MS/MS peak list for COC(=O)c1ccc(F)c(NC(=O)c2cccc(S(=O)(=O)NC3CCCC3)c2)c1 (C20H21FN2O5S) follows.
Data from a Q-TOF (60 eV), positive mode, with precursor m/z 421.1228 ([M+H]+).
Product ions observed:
75.0228/14[C6H3+] 105.0332/14[C7H5O+] 108.0446/15 156.0118/20[C6H6NO2S+] 166.0659/15 184.0068/97[C7H6NO3S+] 184.0562/64[C12H7FN+] 188.0514/100
196.0567/94[C13H7FN+] 199.0064/18 212.0512/32[C13H7FNO+] 213.0581/31 239.0614/20 240.0461/54[C14H7FNO2+] 255.0568/43 256.0408/39[C14H7FNO3+]
